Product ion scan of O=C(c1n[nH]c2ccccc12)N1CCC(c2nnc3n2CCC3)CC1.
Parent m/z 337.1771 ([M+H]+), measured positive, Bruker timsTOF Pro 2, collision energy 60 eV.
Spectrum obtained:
intense [over 30%]: [145.040 [C8H5N2O+]; 193.145 [C10H17N4+]]
moderate [5 to 30%]: [82.066 [C5H8N+]; 89.039; 90.034 [C6H4N+]; 110.072 [C5H8N3+]; 117.045 [C7H5N2+]; 176.119 [C10H14N3+]]
